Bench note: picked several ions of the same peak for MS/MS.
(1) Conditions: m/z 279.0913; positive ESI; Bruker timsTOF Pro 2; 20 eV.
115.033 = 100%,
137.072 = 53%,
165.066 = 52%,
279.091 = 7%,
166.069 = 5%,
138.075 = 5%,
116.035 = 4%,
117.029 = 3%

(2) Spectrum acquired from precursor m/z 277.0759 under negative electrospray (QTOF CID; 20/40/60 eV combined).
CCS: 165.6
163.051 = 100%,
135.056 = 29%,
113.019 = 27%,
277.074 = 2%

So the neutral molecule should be 278.0840 from 279.0913 as [M+H]+; 278.0832 from 277.0759 as [M-H]-.
Q: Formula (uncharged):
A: C12H14N4O2S
Q: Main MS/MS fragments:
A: from the [M+H]+ precursor, 165.066 C8H9N2O2+; 137.072 C7H9N2O+; 115.033 C4H7N2S+
Q: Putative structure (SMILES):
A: Cc1nc(C)c(CC(=O)Nc2ncc(C)s2)c(=O)[nH]1
